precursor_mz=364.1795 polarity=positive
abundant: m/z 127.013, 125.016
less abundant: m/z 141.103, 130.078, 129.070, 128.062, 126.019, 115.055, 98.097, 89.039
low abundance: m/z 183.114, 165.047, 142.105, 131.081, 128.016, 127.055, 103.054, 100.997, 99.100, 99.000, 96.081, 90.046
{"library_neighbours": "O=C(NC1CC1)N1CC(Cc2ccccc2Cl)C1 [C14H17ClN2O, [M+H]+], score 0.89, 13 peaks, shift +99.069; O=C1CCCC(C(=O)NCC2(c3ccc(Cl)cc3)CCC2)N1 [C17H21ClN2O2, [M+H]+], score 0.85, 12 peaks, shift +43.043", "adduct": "[M+H]+", "formula": "C19H26ClN3O2", "precursor_ion": "C19H27ClN3O2+", "fragments": "130.078 C10H10+, 125.016 C7H6Cl+, 98.097 C6H12N+", "diagnostic_ions": "125.016 = chlorobenzyl", "rdbe": "8", "smiles": "CC(=O)N1CCC(CNC(=O)N2CC(Cc3ccccc3Cl)C2)CC1", "instrument": "Bruker timsTOF Pro 2", "collision_energy": "60 eV", "ccs": "189.4"}
